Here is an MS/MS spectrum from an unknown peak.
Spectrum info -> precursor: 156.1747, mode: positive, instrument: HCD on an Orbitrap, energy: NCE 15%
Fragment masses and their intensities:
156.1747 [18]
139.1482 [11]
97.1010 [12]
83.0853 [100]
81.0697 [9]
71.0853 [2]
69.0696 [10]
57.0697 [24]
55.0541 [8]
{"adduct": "[M+H]+", "fragments": "139.1482 C10H19+; 97.1010 C7H13+; 83.0853 C6H11+; 69.0696 C5H9+; 57.0697 C4H9+", "diagnostic_ions": "57.0697 = butyl cation", "formula": "C10H21N", "smiles": "CC1CCC(C(C)C)C(N)C1"}
